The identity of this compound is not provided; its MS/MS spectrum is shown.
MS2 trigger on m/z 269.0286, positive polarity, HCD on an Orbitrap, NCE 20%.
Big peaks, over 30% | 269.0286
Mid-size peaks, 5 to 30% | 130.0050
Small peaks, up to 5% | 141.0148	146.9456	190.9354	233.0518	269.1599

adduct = [M+H]+
formula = C12H7ClF2N2O
smiles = O=C(Nc1ccc(Cl)nc1)c1ccc(F)c(F)c1
